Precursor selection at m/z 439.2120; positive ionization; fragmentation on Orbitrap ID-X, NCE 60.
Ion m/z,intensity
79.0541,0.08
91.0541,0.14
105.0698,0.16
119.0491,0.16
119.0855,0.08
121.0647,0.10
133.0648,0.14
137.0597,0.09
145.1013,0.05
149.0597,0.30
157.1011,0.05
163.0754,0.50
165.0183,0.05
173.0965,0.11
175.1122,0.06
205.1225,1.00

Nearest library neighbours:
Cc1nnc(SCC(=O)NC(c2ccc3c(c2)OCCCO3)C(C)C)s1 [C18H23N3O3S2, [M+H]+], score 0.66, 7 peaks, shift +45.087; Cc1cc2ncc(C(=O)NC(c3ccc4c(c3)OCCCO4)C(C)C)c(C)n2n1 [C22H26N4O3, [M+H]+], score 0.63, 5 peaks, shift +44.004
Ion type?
[M+H]+
Formula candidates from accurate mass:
C13H29F3N6O7 (-0.6 ppm), C26H30O6 (+1.1 ppm), C16H28F2N6O6 (+2.0 ppm); 75 CHNOPSFCl formulas within 5 ppm
What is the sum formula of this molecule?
C26H30O6
Elemental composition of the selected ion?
C26H31O6+
Compound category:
Isoflavonoids / O-methylated isoflavonoids
Where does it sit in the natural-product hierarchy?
Shikimates and Phenylpropanoids > Isoflavonoids
Candidate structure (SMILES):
Oc1cc2c(c(O)c1CC=C(C)C)C(=O)C(c1cc(C(C)(C)C=C)c(O)cc1OC)CO2
What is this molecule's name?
Tomentosanol A
